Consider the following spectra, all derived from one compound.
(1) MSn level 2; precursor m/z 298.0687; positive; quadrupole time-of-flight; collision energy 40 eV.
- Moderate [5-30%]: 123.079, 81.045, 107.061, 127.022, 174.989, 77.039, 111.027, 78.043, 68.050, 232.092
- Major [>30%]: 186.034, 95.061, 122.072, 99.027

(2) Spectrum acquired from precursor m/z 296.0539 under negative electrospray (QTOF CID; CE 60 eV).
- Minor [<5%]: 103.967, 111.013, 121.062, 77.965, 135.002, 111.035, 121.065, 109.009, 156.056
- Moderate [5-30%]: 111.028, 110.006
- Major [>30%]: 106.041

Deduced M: 297.0614 from 298.0687 as [M+H]+; 297.0612 from 296.0539 as [M-H]-.
Formula: C12H15N3O2S2
Fragments: from the [M+H]+ precursor, 186.034 C6H8N3O2S+; 122.072 C6H8N3+; 107.061 C6H7N2+; 99.027 C5H7S+; 95.061 C5H7N2+
Smiles: CCc1ccc(S(=O)(=O)Nc2nc(C)cc(C)n2)s1
